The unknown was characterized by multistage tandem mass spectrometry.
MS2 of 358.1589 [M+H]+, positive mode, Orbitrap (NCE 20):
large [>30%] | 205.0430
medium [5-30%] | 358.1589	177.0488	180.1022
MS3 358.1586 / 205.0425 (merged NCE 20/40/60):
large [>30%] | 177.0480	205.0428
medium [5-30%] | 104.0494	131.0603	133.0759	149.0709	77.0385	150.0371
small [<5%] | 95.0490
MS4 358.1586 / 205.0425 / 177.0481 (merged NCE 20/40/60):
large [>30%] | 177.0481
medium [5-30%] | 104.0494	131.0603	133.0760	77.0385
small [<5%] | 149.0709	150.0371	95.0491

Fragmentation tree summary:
C19H24N3O2S+, minus C9H15NO gives C10H9N2OS+, minus CO gives C9H9N2S+
FORMULA: C19H23N3O2S
SMILES: COCCn1c(C)cc(C(=O)CSc2nc(C)cc(C)c2C#N)c1C
